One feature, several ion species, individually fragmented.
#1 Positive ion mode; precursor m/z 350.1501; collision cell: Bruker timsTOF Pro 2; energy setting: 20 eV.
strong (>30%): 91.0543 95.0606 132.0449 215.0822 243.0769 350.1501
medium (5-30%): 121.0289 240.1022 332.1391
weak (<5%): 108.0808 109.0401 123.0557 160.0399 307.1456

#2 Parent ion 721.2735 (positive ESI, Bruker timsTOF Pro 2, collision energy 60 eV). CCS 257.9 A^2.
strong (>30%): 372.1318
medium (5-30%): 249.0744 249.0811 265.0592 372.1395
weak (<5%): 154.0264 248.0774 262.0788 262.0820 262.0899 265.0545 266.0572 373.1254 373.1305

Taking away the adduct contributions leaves 349.1428 from 350.1501 as [M+H]+, 349.1421 from 721.2735 as [2M+Na]+.
- Molecular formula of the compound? C20H19N3O3
- Write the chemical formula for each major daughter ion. from the [2M+Na]+ precursor, 372.1318 C20H19N3NaO3+; 265.0592 C13H10N2NaO3+
- Candidate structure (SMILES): O=C(NCc1ccccc1)c1ccccc1OCc1nc(C2CC2)no1
